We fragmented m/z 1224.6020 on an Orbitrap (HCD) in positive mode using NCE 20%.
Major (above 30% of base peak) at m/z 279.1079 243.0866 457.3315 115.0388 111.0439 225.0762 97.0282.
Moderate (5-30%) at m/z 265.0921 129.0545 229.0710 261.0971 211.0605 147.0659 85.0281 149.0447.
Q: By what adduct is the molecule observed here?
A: [M+NH4]+
Q: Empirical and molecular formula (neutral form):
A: C57H90O27
Q: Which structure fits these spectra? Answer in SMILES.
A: C1CC2(C)C(=CCC3C4(C)CC(O)C(OC5OC(CO)C(O)C(O)C5OC5OCC(O)C(O)C5O)C(C)(C(=O)O)C4CCC32C)C2CC(C)(C)CCC12C(=O)OC1OCC(O)C(O)C1OC1OC(C)C(OC2OCC(O)C(O)C2O)C(O)C1O
